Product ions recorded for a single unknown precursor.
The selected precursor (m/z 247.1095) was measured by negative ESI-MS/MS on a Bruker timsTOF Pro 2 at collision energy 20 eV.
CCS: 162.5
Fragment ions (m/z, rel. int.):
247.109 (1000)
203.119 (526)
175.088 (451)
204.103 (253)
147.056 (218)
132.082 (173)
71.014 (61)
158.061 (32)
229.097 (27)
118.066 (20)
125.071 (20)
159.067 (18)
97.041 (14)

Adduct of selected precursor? [M-H]-. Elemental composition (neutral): C13H16N2O3. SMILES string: O=C(O)CCN1CCNC(=O)C1c1ccccc1.
